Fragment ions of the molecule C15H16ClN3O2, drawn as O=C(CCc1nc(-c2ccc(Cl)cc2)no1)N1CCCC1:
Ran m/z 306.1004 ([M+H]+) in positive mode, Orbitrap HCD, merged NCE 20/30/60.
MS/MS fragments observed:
Peak m/z;Height
55.0176;3
55.0540;10
70.0648;4
72.0805;7
84.0440;6
98.0597;25
100.0390;11
112.0390;3
126.0911;26
154.0860;100
207.0322;3
306.1004;20
